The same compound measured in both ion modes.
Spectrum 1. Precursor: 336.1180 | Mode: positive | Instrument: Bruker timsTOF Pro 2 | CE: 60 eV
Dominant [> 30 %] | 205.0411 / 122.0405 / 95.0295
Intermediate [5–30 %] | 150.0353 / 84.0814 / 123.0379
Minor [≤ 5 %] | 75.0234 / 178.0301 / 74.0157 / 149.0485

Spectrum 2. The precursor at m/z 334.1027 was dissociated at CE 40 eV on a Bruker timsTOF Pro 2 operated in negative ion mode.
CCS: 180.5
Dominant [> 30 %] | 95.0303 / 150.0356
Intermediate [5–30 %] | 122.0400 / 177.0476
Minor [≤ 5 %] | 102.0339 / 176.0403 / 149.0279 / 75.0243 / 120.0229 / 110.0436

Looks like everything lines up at 335.1107 from 336.1180 as [M+H]+, 335.1100 from 334.1027 as [M-H]- neutral.
1. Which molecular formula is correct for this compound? C16H18FN3O2S
2. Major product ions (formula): from the [M+H]+ precursor, 205.0411 C10H6FN2O2+, 95.0295 C6H4F+, 84.0814 C5H10N+, 75.0234 C6H3+
3. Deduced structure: CSCC1CCCN1C(=O)c1nn(-c2cccc(F)c2)cc1O
